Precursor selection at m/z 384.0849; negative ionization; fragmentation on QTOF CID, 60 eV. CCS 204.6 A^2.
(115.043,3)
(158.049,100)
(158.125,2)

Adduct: [M-H]-
Neutral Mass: 385.0919
Candidate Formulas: C19H19N3O2S2 (+0.8 ppm), C16H17F6NOS (-3.4 ppm), C12H21F5NO3PS (+5.7 ppm), C15H25ClFNO3S2 (-6.9 ppm); 153 CHNOPSFCl formulas within 10 ppm
Formula: C19H19N3O2S2
Rdbe: 12
Smiles: Cc1ccc(-c2nnc(NC(=O)c3cccc(CS(C)=O)c3)s2)c(C)c1
